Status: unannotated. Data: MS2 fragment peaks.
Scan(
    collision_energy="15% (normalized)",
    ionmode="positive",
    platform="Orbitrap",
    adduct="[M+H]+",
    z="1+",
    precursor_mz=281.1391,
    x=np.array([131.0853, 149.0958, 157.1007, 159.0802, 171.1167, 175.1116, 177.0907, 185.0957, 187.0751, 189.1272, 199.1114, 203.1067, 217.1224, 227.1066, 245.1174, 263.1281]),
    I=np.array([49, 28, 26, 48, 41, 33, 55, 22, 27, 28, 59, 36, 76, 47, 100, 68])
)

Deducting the [M+H]+ adduct from the precursor gives 281.1391 - 1.0073 = 280.1318 Da.
Filtering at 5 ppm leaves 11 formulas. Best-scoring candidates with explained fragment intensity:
C8H20N6O3S +0.2 ppm, 60%
C16H16N4O -2.1 ppm, 54%
C15H20O5 +2.7 ppm, 66%
m/z 131.0853 cannot arise from C8H20N6O3S, but from C15H20O5 it is readily C10H11+.
C15H20O5 explains the most fragment signal, so it is taken as the formula (+2.7 ppm, 6 rings plus double bonds).
Annotated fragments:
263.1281 C15H19O4+, loss of water (H2O)
245.1174 C15H17O3+, loss of two waters (H4O2)
217.1224 C14H17O2+, loss of CH4O3
199.1114 C14H15O+, loss of CH6O4
177.0907 C11H13O2+, loss of C4H8O3
Substructures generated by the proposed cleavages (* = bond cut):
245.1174 *C1(C)CCC2C(C)CCC3C(=C)C(=O)OC(O1)C32*
Compound: Artemisitene. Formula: C15H20O5. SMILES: C=C1C(=O)OC2OC3(C)CCC4C(C)CCC1C24OO3.
Without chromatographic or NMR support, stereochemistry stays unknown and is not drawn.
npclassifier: Terpenoids; Sesquiterpenoids
Source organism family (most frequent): Asteraceae
